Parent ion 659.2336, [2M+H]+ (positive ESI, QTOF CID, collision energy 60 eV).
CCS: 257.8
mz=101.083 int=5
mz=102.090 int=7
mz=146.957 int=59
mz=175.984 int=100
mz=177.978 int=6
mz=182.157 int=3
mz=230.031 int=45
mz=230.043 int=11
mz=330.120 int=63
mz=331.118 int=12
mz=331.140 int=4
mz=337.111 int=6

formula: C15H23NO3S2
fragments: 330.120 C15H24NO3S2+; 230.031 C9H12NO2S2+; 175.984 C5H6NO2S2+; 146.957 C4H3O2S2+; 102.090 C5H12NO+; 101.083 C5H11NO+
smiles: O=S(=O)(c1ccsc1)N1CCC(OCC2CCCC2)CC1
